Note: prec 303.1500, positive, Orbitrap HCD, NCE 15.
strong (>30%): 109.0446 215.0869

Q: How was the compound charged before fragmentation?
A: [M+H]+
Q: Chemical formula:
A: C17H19FN2O2
Q: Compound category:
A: Organic acids and derivatives > Carboxylic acids and derivatives > Amino acids, peptides, and analogues
Q: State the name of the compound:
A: Safinamide
Q: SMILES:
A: CC(NCc1ccc(OCc2cccc(F)c2)cc1)C(N)=O
